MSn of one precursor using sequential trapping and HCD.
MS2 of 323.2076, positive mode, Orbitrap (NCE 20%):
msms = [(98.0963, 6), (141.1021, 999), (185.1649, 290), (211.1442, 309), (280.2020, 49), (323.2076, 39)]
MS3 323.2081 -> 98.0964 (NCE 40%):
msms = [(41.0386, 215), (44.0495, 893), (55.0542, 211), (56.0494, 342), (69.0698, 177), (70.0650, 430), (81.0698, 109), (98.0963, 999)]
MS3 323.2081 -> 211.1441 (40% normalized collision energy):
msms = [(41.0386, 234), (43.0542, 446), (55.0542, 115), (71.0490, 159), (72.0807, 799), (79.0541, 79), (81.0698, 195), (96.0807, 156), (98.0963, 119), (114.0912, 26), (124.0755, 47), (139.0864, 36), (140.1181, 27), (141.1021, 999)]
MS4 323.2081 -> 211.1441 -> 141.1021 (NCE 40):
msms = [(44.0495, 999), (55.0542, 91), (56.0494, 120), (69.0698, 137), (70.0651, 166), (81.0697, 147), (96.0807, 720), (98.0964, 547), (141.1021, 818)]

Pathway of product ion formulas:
C16H27N4O3+ -(C10H15N3O3)-> C6H12N+
C16H27N4O3+ -(C5H8N2O)-> C11H19N2O2+ -(C4H6O)-> C7H13N2O+
Adduct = [M+H]+
Formula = C16H26N4O3
Smiles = Cc1noc(C)c1NC(=O)N1CCCC(CNC(=O)C(C)C)C1
